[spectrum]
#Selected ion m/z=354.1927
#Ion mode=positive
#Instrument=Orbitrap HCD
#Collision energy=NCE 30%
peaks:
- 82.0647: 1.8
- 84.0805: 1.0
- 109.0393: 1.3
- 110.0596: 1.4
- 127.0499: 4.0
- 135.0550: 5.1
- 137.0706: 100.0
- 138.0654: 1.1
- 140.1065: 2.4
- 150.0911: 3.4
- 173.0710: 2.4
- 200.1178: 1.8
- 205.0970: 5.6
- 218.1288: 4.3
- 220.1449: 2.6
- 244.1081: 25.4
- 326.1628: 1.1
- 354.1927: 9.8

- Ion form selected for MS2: [M+H]+
- So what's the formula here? C19H23N5O2
- Which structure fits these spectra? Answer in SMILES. CCn1nc(C)cc1C(=O)N1CCC(n2c(=O)[nH]c3ccccc32)CC1
